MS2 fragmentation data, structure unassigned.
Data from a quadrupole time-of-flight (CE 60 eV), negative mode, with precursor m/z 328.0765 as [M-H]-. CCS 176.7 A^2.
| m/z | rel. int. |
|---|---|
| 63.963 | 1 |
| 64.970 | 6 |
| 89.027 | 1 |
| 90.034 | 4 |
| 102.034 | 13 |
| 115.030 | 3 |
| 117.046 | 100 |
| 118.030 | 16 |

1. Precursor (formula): C16H14N3O3S-
2. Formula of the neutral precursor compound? C16H15N3O3S
3. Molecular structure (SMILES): N#Cc1ccc(S(=O)(=O)NCc2cccc(C(=O)NC)c2)cc1
